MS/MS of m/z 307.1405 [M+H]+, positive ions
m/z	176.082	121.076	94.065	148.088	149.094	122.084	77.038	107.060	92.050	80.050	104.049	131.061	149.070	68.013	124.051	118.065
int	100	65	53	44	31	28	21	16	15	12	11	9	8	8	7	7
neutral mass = 306.1328
candidate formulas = C14H18N4O4 (+1.4 ppm), C12H20F2N4OS (+2.1 ppm), C11H19FN4O5 (-2.4 ppm), C9H18F4N4O3 (+5.6 ppm); 28 CHNOPSFCl formulas within 10 ppm
formula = C14H18N4O4
fragments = 176.082 C9H10N3O+, 148.088 C8H10N3+, 68.013 C3H2NO+
smiles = COC(=O)C(C)NC(=O)Cc1c(C)nc2cc(=O)[nH]n2c1C
instrument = Bruker timsTOF Pro 2
collision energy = 60 eV
ccs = 173.3
